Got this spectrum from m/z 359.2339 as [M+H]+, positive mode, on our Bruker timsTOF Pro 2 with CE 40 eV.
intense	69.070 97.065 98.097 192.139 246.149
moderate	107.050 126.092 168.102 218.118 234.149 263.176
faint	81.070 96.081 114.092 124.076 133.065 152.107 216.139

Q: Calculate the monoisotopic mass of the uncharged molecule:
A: 358.2256
Q: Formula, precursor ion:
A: C21H31N2O3+
Q: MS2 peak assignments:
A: 246.149 C15H20NO2+; 192.139 C12H18NO+; 98.097 C6H12N+; 97.065 C6H9O+; 69.070 C5H9+
Q: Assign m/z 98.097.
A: C6H12N+
Q: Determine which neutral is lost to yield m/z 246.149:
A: C6H11NO
Q: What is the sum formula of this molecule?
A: C21H30N2O3
Q: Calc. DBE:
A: 8
Q: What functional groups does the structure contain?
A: amide, benzene ring, piperidine
Q: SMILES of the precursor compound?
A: O=C(NCCC(=O)N1CCC(COc2ccccc2)CC1)C1CCCC1
